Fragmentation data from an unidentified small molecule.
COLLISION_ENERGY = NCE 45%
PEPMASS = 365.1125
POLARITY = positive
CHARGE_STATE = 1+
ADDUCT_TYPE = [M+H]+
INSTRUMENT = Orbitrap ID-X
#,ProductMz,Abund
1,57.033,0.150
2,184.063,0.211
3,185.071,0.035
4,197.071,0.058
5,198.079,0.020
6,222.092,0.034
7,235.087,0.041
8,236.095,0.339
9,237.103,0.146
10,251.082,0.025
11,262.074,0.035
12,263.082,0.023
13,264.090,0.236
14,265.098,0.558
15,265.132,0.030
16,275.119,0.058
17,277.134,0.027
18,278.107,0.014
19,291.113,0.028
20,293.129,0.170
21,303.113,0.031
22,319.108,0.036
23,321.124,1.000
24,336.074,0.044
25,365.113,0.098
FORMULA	C20H16N2O5
SMILES	CCC1(O)C(=O)OCc2c1cc1n(c2=O)Cc2cc3c(O)cccc3nc2-1
NAME	10-Hydroxycamptothecin
